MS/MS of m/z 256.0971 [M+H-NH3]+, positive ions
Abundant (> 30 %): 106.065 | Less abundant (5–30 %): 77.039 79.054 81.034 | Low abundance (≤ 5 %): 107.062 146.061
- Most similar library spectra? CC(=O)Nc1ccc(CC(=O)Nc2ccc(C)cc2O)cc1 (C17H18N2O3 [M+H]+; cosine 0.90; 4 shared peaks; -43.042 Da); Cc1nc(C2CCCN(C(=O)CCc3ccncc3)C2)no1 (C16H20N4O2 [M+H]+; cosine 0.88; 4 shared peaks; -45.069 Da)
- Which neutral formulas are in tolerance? C15H16N2O3 (+1.0 ppm), C10H19F3N2OS (-2.4 ppm), C8H21FN4OS2 (+8.4 ppm); 28 CHNOPSFCl formulas within 10 ppm
- Which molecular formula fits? C15H16N2O3
- Which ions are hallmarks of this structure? 77.039 = phenyl
- Structure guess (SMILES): NC(=O)C(NC(=O)CCc1ccco1)c1ccccc1
- Instrument: Bruker timsTOF Pro 2
- Energy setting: 20/40/60 eV combined
- Collision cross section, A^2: 158.0
